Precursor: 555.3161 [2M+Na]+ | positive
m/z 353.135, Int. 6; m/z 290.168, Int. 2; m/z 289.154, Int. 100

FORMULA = C14H22N2O3
INSTRUMENT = Bruker timsTOF Pro 2
COLLISION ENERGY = 40 eV
CCS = 228.3
